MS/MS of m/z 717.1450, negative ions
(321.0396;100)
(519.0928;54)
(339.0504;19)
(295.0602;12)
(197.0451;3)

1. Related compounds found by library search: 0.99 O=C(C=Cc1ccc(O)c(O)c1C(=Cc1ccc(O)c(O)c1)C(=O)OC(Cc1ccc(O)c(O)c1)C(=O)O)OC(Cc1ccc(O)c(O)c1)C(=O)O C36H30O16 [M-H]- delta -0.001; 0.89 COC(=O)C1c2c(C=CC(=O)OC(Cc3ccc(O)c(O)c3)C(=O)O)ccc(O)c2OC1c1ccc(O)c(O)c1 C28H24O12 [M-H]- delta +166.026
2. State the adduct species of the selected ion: [M-H]-
3. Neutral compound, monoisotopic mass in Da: 718.1534
4. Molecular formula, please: C36H30O16
5. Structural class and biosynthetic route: Shikimates and Phenylpropanoids / Lignans
6. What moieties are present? carboxylic acid, ester, phenol, benzene ring
7. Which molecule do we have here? Salvianolic acid B
8. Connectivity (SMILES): O=C(C=Cc1ccc(O)c2c1C(C(=O)OC(Cc1ccc(O)c(O)c1)C(=O)O)C(c1ccc(O)c(O)c1)O2)OC(Cc1ccc(O)c(O)c1)C(=O)O
9. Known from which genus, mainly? Salvia
10. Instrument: Orbitrap ID-X
11. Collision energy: NCE 20
